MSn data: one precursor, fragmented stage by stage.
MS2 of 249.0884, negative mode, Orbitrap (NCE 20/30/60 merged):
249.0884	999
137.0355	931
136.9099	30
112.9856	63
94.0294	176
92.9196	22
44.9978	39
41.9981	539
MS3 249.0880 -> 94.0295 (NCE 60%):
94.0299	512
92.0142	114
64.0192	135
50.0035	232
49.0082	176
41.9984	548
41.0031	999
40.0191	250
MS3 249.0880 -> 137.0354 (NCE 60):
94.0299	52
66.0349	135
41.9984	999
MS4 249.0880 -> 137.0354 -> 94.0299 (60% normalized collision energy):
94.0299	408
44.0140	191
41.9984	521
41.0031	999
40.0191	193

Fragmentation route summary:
C12H13N2O4- -(C7H9NO3)-> C5H4NO-
C12H13N2O4- -(C6H8O2)-> C6H5N2O2- -(CHNO)-> C5H4NO-
- Which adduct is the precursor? [M-H]-
- Top-ranked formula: C12H14N2O4
- Suggested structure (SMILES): O=C(NCC1(C(=O)O)CCC1)c1cc[nH]c(=O)c1
- State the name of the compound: 1-{[(2-oxo-1,2-dihydropyridin-4-yl)formamido]methyl}cyclobutane-1-carboxylic acid
